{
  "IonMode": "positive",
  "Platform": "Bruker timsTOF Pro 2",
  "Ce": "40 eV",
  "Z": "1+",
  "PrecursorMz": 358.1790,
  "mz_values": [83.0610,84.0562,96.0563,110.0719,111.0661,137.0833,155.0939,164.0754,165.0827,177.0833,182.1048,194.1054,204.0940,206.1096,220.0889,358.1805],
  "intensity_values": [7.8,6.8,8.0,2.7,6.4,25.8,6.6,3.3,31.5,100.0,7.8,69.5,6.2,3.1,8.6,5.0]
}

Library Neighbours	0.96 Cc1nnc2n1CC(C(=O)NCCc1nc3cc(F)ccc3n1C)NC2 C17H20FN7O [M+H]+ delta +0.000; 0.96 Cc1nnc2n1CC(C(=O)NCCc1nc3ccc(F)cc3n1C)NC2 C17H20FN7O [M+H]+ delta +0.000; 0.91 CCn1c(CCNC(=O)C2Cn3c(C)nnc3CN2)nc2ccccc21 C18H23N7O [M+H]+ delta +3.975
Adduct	[M+H]+
Neutral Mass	357.1713
Candidate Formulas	C17H20FN7O (+1.1 ppm), C18H28ClNO4 (+2.9 ppm), C22H22F3N (+3.6 ppm), C16H25ClFN5O (-4.0 ppm), C13H29Cl2N5O2 (+5.3 ppm); 53 CHNOPSFCl formulas within 10 ppm
Formula	C17H20FN7O
Precursor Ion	C17H21FN7O+
Fragments	220.0889 C11H11FN3O+, 194.1054 C8H12N5O+, 182.1048 C7H12N5O+, 177.0833 C10H10FN2+, 165.0827 C9H10FN2+, 111.0661 C4H7N4+, 84.0562 C3H6N3+, 83.0610 C4H7N2+
Smiles	Cc1nnc2n1CC(C(=O)NCCc1nc3c(F)cccc3n1C)NC2
